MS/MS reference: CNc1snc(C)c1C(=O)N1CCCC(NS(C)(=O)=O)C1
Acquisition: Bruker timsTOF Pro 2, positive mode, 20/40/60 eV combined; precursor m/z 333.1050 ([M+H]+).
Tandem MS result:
s [above 30% of base peak]: [155.0277, 333.1060]
m [5-30%]: [84.0815, 86.0065, 114.0013, 127.0871, 128.0169, 179.0854]
w [below 5%]: [74.0066, 82.0294, 84.9748, 205.0646]
